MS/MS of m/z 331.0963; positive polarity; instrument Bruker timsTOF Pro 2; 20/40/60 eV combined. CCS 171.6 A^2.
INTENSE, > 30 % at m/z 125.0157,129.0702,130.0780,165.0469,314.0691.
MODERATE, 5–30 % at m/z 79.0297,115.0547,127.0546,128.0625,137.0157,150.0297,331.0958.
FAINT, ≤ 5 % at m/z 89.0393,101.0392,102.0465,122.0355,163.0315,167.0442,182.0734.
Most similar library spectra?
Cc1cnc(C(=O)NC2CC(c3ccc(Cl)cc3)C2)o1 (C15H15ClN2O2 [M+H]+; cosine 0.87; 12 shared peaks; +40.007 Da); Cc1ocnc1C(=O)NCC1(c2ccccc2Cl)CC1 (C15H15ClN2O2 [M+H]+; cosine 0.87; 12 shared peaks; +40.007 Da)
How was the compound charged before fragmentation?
[M+H]+
Identify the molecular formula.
C16H15ClN4O2
Main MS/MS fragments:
165.0469 C10H10Cl+; 130.0780 C10H10+; 129.0702 C10H9+
Precursor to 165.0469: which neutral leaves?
C6H6N4O2
Proposed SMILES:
NC(=O)c1nccnc1C(=O)NCC1(c2ccccc2Cl)CC1
